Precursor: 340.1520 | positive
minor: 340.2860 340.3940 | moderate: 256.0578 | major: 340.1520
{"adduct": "[M+Na]+", "candidate_formulas": "C18H23NO4 (+0.2 ppm), C10H25ClFN5O3 (-0.7 ppm), C13H24ClN5O2 (+2.9 ppm); 14 CHNOPSFCl formulas within 5 ppm", "formula": "C18H23NO4", "fragments": "256.0578 C12H11NNaO4+", "class": "Organoheterocyclic compounds / Furopyridines", "np_class": "Alkaloids > Anthranilic acid alkaloids", "name": "Haplophyllidine", "smiles": "COc1c2c(nc3occc13)C(CC=C(C)C)(OC)C(O)CC2", "main_genus": "Haplophyllum", "instrument": "Orbitrap ID-X, MSn scans merged into one pseudo-MS2", "collision_energy": "stepped or merged NCE 20/30/40/60"}
